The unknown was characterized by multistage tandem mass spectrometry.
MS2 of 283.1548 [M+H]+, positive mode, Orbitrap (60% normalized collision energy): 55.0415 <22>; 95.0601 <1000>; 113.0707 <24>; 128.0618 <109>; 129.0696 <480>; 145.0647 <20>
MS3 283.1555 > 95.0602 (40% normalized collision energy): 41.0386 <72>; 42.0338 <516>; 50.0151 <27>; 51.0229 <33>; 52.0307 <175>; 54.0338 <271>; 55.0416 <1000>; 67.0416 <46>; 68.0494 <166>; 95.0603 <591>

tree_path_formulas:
C16H19N4O+ -(C11H12N2O)-> C5H7N2+
Give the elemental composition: C16H18N4O
Resolved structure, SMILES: Cn1ccc(CNC(=O)N2C3CCC2c2ccccc23)n1
